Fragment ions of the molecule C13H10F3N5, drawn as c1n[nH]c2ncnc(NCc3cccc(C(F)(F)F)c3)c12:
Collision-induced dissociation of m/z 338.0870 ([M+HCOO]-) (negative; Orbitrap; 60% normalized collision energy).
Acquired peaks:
[44.9977,0.143] [64.0061,0.080] [64.0187,0.055] [65.0140,0.251] [68.0249,0.070] [90.0092,0.172] [92.0249,0.596] [105.0327,0.383] [106.0280,0.060] [118.0406,0.056] [119.0358,0.435] [132.0310,0.585] [133.0388,1.000] [145.0264,0.438] [146.0467,0.082] [225.0582,0.026] [245.0636,0.044] [265.0699,0.032] [275.0545,0.029] [292.0812,0.113]
